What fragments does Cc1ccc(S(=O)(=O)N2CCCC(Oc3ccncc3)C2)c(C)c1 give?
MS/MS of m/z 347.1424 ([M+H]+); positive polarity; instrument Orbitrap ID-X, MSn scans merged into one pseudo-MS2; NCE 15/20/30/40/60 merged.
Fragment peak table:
    51.0229,20 "C4H3+"
    77.0384,22 "C6H5+"
    79.0541,38
    82.0649,8 "C5H8N+"
    95.0490,12
    103.0541,22 "C8H7+"
    105.0697,100 "C8H9+"
    123.0802,28
    133.0758,23 "C8H9N2+"
    169.0317,58 "C8H9O2S+"
    198.0582,31 "C9H12NO2S+"
    252.1052,83 "C13H18NO2S+"
